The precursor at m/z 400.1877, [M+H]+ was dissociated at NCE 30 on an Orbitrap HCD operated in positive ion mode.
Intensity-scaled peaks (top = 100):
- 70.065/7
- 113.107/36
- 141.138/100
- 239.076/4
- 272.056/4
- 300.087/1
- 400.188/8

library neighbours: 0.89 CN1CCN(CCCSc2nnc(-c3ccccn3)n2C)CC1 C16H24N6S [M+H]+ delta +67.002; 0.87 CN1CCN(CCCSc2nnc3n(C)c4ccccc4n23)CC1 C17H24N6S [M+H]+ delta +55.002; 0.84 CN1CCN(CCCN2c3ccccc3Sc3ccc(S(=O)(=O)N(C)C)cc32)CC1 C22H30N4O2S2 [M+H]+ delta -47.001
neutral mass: 399.1803
candidate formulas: C15H31Cl2N5O3 (+0.1 ppm), C22H29N3S2 (+0.3 ppm), C14H22F5N7O (-0.4 ppm), C17H21F4N7 (+2.4 ppm), C12H30N7O4PS (-3.3 ppm); 44 CHNOPSFCl formulas within 5 ppm
formula: C22H29N3S2
class: Organoheterocyclic compounds > Benzothiazines > Phenothiazines
groups: tertiary amine; aniline nitrogen; thioether; benzene ring; piperazine
smiles: CCSc1ccc2c(c1)N(CCCN1CCN(C)CC1)c1ccccc1S2
name: thiethylperazine
